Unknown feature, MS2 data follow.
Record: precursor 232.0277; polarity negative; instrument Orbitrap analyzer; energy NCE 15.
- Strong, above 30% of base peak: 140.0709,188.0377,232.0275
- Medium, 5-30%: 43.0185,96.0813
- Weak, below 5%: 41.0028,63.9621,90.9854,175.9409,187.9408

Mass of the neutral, [M-H]- basis: 232.0277 + 1.0073 = 233.0350 Da
My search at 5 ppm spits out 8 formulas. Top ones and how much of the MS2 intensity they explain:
C9H4FN5O2 +0.3 ppm, 57%
C10H8N3O2P -1.9 ppm, 57%
C6H13F2NO2S2 -2.6 ppm, 63%
C8H11NO5S -3.5 ppm, 98%
C6H5F2N5O3 -4.6 ppm, 57%
C8H11NO5S explains m/z 140.0709 as C7H10NO2-, a fragment for which C6H13F2NO2S2 has no subformula.
Looks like C8H11NO5S is the answer: fragments fit, -3.5 ppm, RDBE 4.
Given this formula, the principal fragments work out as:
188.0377 C7H10NO3S-, loss of carbon dioxide (CO2)
140.0709 C7H10NO2-, loss of CO3S
96.0813 C6H10N-, loss of C2O5S
63.9621 O2S-, loss of C8H10NO3
43.0185 C2H3O-, loss of C6H7NO4S
We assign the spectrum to Sulbactam, formula C8H11NO5S, SMILES CC1(C)C(C(=O)O)N2C(=O)CC2S1(=O)=O.
So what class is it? Organic acids and derivatives > Carboxylic acids and derivatives > Amino acids, peptides, and analogues
